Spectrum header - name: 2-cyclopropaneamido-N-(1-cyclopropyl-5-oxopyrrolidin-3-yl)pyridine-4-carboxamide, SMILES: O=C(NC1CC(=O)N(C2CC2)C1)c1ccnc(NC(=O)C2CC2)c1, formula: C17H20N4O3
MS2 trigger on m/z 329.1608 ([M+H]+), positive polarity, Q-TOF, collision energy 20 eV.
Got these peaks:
major (> 30 %) | 329.1617 [C17H21N4O3+] 124.0763 [C7H10NO+] 261.1352 [C13H17N4O2+] 206.0931 [C10H12N3O2+]
moderate (5–30 %) | 96.0814 [C6H10N+] 311.1508 [C17H19N4O2+]
minor (≤ 5 %) | 138.0667 [C6H8N3O+] 189.0667 [C10H9N2O2+] 69.0344 [C4H5O+] 230.0933 [C12H12N3O2+]
